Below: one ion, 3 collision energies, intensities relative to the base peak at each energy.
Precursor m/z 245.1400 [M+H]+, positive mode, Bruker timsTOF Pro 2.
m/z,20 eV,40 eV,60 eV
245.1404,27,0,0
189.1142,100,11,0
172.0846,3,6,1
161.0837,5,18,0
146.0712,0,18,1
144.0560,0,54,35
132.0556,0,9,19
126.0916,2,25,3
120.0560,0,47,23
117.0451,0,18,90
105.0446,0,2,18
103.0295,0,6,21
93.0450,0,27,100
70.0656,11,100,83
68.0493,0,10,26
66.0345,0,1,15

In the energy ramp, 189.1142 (C10H13N4+) starts as the base peak and 93.0450 (C5H5N2+) ends as it.
Empirical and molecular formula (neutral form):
C13H16N4O
Structural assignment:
CCC(=O)N1CCC(Nc2ccc(C#N)nc2)C1
